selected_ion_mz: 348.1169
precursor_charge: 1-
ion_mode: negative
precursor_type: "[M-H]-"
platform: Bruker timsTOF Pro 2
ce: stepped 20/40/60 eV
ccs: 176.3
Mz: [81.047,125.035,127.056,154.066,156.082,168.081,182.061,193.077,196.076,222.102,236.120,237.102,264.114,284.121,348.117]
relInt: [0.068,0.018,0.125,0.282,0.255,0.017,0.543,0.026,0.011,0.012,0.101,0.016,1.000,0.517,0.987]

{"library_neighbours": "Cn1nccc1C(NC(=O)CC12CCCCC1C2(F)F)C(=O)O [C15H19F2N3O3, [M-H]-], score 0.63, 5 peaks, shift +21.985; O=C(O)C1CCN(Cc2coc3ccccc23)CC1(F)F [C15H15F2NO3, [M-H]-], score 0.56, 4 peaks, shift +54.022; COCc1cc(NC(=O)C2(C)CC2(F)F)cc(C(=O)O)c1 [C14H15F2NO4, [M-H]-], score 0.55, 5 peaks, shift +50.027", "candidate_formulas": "C12H23N5O3S2 (-0.2 ppm), C17H17F2N3O3 (+1.1 ppm), C14H24ClF4NS (-3.5 ppm), C10H14F3N9O2 (+5.5 ppm), C9H22ClF2N7OS (-6.1 ppm); 76 CHNOPSFCl formulas within 10 ppm", "formula": "C17H17F2N3O3", "smiles": "Cn1ncc(C(=O)O)c1C(=O)NCC1(c2ccccc2)CC(F)(F)C1"}
